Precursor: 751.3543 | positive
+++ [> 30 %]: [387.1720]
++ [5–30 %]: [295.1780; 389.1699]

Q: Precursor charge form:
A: [2M+Na]+
Q: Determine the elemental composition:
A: C19H28N2O3S
Q: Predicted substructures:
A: amide, sulfonamide, benzene ring, piperidine
Q: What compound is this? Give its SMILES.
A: C1CN(CC(=O)N2CCC(CCc3ccc(C)cc3)CC2)S(=O)(=O)C1
Q: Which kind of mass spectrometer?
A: Bruker timsTOF Pro 2
Q: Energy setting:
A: 60 eV
Q: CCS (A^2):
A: 278.4
